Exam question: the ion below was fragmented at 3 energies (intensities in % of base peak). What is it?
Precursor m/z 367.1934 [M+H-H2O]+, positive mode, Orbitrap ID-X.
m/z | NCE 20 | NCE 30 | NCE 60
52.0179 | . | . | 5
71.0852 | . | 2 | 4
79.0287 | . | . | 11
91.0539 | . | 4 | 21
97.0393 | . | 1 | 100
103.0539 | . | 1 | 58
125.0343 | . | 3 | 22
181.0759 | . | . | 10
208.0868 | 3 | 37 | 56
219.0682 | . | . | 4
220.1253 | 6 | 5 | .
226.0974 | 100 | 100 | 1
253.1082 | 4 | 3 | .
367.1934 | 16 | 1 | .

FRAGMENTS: 226.0974 C13H12N3O+, 208.0868 C13H10N3+, 103.0539 C8H7+, 91.0539 C7H7+, 79.0287 C4H3N2+
FORMULA: C19H25BN4O4
NAME: Bortezomib
SMILES: CC(C)CC(NC(=O)C(Cc1ccccc1)NC(=O)c1cnccn1)B(O)O
